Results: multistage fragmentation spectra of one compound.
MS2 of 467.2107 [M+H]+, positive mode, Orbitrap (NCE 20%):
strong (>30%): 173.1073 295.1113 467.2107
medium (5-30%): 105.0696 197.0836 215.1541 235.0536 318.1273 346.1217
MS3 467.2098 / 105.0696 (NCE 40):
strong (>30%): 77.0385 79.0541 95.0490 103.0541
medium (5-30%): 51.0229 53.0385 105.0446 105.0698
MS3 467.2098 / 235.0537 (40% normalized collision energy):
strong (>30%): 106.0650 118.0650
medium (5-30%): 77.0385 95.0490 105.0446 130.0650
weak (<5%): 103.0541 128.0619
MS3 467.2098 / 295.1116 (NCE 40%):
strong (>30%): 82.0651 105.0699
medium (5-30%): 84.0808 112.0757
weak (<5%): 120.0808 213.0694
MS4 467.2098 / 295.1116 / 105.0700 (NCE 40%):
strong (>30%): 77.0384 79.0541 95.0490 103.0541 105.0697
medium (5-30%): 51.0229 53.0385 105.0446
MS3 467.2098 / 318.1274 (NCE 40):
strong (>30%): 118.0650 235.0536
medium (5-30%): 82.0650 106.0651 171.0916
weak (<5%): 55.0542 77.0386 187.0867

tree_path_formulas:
C25H31N4O3S+, minus C17H22N4O3S gives C8H9+
C25H31N4O3S+, minus C14H20N2O gives C11H11N2O2S+
{"formula": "C25H30N4O3S", "name": "1-[(3,5-dimethyl-1-phenyl-1H-pyrazol-4-yl)sulfonyl]-N-(2-phenylethyl)piperidine-4-carboxamide", "smiles": "Cc1nn(-c2ccccc2)c(C)c1S(=O)(=O)N1CCC(C(=O)NCCc2ccccc2)CC1"}
